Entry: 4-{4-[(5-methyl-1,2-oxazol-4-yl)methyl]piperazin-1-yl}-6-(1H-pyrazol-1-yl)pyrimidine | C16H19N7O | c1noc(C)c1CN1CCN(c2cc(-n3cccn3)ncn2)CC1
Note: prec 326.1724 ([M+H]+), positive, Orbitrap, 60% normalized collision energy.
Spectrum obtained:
30-100%: m/z 54.034 96.044 188.093
5-30%: m/z 43.018 70.065 93.044 161.082 162.077 214.109 231.136
0-5%: m/z 68.049 69.044 80.049 136.087 160.087 174.078
